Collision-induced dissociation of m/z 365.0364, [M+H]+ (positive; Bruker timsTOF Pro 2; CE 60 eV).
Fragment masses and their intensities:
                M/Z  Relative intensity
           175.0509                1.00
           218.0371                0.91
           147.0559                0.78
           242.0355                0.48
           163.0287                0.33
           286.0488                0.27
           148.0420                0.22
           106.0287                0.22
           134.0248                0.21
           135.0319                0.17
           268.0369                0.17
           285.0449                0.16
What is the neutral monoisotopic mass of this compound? 364.0285
What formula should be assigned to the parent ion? C16H14ClN2O4S+
Can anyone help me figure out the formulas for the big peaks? 175.0509 C9H7N2O2+; 147.0559 C8H7N2O+
Formula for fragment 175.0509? C9H7N2O2+
m/z 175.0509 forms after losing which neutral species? C7H7ClO2S
Top-ranked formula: C16H13ClN2O4S
How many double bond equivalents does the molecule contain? 11
Detected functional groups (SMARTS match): benzene ring, pyrimidine, aryl chloride
Structure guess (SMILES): CS(=O)(=O)Cc1nc2ccc(Oc3ccc(Cl)cc3)cc2c(=O)[nH]1
